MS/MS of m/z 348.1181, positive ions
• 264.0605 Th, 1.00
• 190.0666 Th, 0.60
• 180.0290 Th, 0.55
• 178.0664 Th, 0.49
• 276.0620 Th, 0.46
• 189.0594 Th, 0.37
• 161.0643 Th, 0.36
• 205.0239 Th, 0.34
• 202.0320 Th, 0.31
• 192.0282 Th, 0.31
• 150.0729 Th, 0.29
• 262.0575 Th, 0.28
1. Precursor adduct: [M+H]+
2. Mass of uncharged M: 347.1104
3. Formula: C17H18FN3O2S
4. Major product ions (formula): 276.0620 C13H11FN3OS+; 264.0605 C12H11FN3OS+; 262.0575 C13H11FN2OS+; 205.0239 C10H6FN2S+; 192.0282 C10H7FNS+
5. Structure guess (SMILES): O=C1CCc2cc(-c3csc(NCC4CCCO4)n3)c(F)cc2N1
6. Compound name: 7-fluoro-6-(2-{[(oxolan-2-yl)methyl]amino}-1,3-thiazol-4-yl)-1,2,3,4-tetrahydroquinolin-2-one
7. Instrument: Bruker timsTOF Pro 2
8. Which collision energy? 60 eV
9. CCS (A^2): 182.2
